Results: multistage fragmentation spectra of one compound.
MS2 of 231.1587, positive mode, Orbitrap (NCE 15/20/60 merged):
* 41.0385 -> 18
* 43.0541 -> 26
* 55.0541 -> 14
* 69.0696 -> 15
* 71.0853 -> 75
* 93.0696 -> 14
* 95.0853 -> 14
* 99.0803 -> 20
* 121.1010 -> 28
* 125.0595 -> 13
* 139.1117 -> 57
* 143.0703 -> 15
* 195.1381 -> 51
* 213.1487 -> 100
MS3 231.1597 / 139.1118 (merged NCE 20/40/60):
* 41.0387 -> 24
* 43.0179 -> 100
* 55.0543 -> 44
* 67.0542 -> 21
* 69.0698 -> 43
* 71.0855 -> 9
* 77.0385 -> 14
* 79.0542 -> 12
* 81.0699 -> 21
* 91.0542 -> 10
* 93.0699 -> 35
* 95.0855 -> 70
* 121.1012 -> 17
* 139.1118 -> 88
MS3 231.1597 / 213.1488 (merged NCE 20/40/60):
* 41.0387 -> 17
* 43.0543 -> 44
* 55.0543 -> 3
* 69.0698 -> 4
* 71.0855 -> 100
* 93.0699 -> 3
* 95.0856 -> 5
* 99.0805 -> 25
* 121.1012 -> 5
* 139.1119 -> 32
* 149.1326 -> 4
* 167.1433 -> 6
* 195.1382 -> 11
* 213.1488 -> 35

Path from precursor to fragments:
C12H23O4+, minus C3H8O3 gives C9H15O+
C12H23O4+, minus H2O gives C12H21O3+
1. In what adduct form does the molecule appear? [M+H]+
2. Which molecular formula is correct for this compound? C12H22O4
3. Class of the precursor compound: Organoheterocyclic compounds / Oxolanes
4. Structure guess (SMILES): CCC(O)C(C)C1CCC(C(C)C(=O)O)O1
